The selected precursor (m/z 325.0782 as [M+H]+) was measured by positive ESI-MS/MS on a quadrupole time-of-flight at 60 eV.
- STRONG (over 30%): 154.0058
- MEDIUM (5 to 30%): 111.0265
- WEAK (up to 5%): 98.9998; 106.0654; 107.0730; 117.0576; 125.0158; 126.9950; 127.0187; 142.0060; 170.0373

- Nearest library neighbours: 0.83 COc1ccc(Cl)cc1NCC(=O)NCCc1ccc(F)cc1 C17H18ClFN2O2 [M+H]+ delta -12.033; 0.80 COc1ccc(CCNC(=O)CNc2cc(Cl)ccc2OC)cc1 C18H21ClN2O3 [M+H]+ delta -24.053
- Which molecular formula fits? C15H17ClN2O2S
- Signature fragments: 125.0158 = chlorobenzyl
- Structure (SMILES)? COc1ccc(Cl)cc1NCC(=O)NCCc1cccs1
